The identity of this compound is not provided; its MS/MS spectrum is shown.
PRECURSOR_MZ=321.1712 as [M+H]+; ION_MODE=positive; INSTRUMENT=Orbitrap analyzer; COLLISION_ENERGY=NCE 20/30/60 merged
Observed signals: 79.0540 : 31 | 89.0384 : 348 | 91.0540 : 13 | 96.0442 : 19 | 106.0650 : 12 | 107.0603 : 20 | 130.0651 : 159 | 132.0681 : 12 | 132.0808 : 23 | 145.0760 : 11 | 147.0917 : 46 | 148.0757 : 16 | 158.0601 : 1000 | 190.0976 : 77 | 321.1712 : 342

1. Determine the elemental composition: C19H20N4O
2. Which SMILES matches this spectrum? Cn1c(C(=O)NC2CCN(c3ccccn3)C2)cc2ccccc21
